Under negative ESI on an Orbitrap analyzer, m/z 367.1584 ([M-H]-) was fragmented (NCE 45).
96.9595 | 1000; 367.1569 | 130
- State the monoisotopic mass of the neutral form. 368.1657
- Formulas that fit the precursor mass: C19H28O5S (-0.2 ppm), C11H23F2N8O2P (+1.9 ppm), C20H30ClO2P (-4.1 ppm), C12H26ClFN8S (-4.6 ppm); 36 CHNOPSFCl formulas within 5 ppm
- Elemental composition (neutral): C19H28O5S
- Label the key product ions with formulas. 96.9595 HO4S-
- Are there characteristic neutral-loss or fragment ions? 96.9595 = hydrogen sulfate
- Biosynthetic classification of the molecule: Terpenoids / Steroids / Androstane steroids
- Proposed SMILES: C1C2=CCC3C4CCC(=O)C4(C)CCC3C2(C)CCC1OS(=O)(=O)O
- Name: Prasterone sulfate
